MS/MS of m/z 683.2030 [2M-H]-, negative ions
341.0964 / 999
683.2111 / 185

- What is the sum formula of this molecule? C15H19FN2O4S
- Write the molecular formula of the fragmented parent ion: C30H37F2N4O8S2-
- Instrument: Bruker timsTOF Pro 2
- Which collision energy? 20 eV
- Collision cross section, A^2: 212.3
